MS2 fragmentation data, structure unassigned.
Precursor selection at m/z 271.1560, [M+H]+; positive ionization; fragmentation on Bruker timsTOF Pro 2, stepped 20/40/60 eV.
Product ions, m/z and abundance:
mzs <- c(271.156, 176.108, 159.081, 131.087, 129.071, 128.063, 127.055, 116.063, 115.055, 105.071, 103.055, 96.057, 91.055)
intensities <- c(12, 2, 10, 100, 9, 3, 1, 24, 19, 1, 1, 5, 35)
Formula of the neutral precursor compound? C15H18N4O. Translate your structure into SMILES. Cc1cccc(C2(C(=O)NC(C)c3nc[nH]n3)CC2)c1.
